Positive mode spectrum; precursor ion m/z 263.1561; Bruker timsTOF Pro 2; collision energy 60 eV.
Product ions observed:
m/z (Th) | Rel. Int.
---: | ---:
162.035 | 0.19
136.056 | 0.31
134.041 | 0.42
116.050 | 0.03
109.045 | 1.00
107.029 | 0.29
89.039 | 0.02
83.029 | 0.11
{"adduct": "[M+H]+", "neutral_mass": "262.1481", "formula": "C15H19FN2O", "fragments": "162.035 C9H5FNO+, 136.056 C8H7FN+, 134.041 C8H5FN+, 116.050 C8H6N+, 109.045 C7H6F+", "diagnostic_ions": "109.045 = fluorobenzyl", "smiles": "CC(NC(=O)c1c[nH]c2cc(F)ccc12)C(C)(C)C", "name": "N-(3,3-dimethylbutan-2-yl)-6-fluoro-1H-indole-3-carboxamide"}
